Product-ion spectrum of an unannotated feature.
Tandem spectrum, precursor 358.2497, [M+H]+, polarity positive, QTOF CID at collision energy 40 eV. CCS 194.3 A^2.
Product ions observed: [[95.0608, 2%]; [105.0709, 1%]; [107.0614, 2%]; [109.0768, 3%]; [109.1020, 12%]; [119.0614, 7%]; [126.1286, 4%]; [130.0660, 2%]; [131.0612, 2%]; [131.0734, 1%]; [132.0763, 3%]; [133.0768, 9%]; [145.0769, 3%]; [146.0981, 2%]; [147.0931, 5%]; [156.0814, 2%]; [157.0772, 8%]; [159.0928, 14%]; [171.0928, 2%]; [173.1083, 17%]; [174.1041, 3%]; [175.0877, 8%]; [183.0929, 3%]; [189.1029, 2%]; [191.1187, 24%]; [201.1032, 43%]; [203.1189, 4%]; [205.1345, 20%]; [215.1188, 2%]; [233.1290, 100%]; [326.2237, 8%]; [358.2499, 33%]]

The [M+H]+ assignment implies a neutral mass of 358.2497 - 1.0073 = 357.2424 Da.
Within 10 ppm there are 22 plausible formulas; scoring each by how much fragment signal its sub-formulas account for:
C21H31N3O2 +2.2 ppm, 99%
C16H32ClN7 +4.6 ppm, 64%
C14H28FN9O +6.5 ppm, 64%
C19H30F3N3 +9.1 ppm, 47%
C17H27N9 +9.7 ppm, 62%
Peak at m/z 326.2237: consistent with C20H28N3O+ from C21H31N3O2, impossible for C16H32ClN7.
The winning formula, C21H31N3O2, shows a +2.2 ppm deviation and RDBE 8.
So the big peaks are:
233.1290 C13H17N2O2+, loss of C8H15N
205.1345 C12H17N2O+, loss of C9H15NO
201.1032 C12H13N2O+, loss of C9H19NO
191.1187 C11H15N2O+, loss of C10H17NO
173.1083 C11H13N2+, loss of C10H19NO2
159.0928 C10H11N2+, loss of C11H21NO2
109.1020 C8H13+, loss of C13H19N3O2
Solution: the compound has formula C21H31N3O2 and SMILES COCCn1nccc1C12CCC(C1)C2C(=O)NCC12CCC(CC1)C2.
